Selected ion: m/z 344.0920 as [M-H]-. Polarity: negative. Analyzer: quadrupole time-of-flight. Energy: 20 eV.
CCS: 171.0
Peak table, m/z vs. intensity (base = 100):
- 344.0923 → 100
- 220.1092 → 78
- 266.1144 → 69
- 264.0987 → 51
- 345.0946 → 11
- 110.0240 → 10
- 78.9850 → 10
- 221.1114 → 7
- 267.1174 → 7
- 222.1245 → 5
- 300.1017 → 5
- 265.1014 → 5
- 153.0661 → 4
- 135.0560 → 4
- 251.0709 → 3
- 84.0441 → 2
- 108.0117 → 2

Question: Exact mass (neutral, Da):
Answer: 345.0995
Question: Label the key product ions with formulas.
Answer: 300.1017 C12H18N3O4S-, 266.1144 C12H16N3O4-, 264.0987 C12H14N3O4-, 222.1245 C11H16N3O2-, 220.1092 C11H14N3O2-, 153.0661 C7H9N2O2-, 110.0240 C5H4NO2-, 78.9850 CH3O2S-
Question: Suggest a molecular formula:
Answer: C13H19N3O6S
Question: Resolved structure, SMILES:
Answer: c1cc[nH]c1C(=O)N1CCOC(CN(CC(=O)O)S(C)(=O)=O)C1
Question: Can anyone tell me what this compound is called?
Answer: 2-(N-{[4-(1H-pyrrole-2-carbonyl)morpholin-2-yl]methyl}methanesulfonamido)acetic acid
